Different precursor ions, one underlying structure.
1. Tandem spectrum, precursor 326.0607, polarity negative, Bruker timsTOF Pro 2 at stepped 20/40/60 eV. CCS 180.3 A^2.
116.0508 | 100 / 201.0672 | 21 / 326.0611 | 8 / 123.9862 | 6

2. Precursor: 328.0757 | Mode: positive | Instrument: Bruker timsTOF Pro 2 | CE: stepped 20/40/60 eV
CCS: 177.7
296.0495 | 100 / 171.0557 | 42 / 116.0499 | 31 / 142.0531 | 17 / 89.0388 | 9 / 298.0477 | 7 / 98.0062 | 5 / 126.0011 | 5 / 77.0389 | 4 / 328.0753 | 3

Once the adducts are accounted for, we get 327.0680 from 326.0607 as [M-H]-; 327.0684 from 328.0757 as [M+H]+.
1. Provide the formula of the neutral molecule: C16H13N3O3S
2. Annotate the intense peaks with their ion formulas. from the [M-H]- precursor, 201.0672 C11H9N2O2-; 123.9862 C5H2NOS-
3. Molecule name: methyl 1-phenyl-5-[(thiophen-3-yl)carbamoyl]-1H-pyrazole-3-carboxylate
4. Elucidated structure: COC(=O)c1cc(C(=O)Nc2ccsc2)n(-c2ccccc2)n1
